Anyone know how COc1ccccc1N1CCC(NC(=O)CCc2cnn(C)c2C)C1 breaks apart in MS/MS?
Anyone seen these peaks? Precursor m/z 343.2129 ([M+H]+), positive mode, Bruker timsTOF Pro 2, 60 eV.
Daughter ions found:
104.049 5
105.057 9
109.076 100
120.044 15
121.052 10
133.052 40
136.075 3
144.081 2
146.061 8
148.076 2
160.076 18
176.107 9
Collision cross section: 181.3
